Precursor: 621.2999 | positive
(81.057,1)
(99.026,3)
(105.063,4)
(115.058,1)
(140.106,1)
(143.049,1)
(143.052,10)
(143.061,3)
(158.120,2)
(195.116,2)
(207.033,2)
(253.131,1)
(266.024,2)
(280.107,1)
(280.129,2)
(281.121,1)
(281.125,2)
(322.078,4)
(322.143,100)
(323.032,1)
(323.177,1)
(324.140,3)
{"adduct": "[2M+Na]+", "formula": "C15H25NO3S", "smiles": "C1CCN(C(=O)CC2CCSCC2)CC1CCC(=O)O", "instrument": "Bruker timsTOF Pro 2", "collision_energy": "60 eV", "ccs": "237.8"}
